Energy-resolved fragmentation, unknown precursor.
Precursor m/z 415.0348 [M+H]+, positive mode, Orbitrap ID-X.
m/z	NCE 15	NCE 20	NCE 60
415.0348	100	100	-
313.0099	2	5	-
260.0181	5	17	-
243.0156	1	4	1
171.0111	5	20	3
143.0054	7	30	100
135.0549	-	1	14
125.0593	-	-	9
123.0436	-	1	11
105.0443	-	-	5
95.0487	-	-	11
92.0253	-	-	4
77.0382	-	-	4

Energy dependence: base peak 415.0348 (C17H17ClFN2O3S2+) at low CE -> 143.0054 (C7H5ClF+) at high CE.
MS2 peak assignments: 171.0111 C7H7O3S+; 143.0054 C7H5ClF+; 95.0487 C6H7O+. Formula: C17H16ClFN2O3S2. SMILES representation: COc1ccc(S(=O)(=O)N2CCN=C2SCc2c(F)cccc2Cl)cc1.
